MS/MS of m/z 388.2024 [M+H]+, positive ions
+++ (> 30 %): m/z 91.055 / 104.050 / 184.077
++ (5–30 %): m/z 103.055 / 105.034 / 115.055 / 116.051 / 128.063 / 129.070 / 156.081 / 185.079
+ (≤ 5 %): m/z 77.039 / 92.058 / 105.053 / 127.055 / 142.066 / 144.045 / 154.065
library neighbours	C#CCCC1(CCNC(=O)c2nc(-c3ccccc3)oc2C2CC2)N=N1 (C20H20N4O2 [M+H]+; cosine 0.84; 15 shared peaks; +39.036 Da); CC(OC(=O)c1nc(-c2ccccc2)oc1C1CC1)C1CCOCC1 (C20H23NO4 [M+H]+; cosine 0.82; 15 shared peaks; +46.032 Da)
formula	C24H25N3O2
precursor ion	C24H26N3O2+
fragments	184.077 C12H10NO+; 129.070 C10H9+; 104.050 C7H6N+; 103.055 C8H7+; 91.055 C7H7+
smiles	c1cccc(CN2CCN(C(=O)c3nc(-c4ccccc4)oc3C3CC3)CC2)c1
instrument	Bruker timsTOF Pro 2
collision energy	60 eV
ccs	205.6
